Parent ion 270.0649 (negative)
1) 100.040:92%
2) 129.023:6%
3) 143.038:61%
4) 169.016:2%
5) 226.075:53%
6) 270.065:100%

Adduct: [M-H]-
Formula: C11H14ClN3O3
Fragments: 226.075 C10H13ClN3O-, 143.038 C6H8ClN2-, 129.023 C5H6ClN2-, 100.040 C4H6NO2-
Name: 1-[2-(4-chloro-3,5-dimethyl-1H-pyrazol-1-yl)acetamido]cyclopropane-1-carboxylic acid
Smiles: n1c(C)c(Cl)c(C)n1CC(=O)NC1(C(=O)O)CC1
Instrument: Bruker timsTOF Pro 2
Collision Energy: 20 eV
Ccs: 164.7
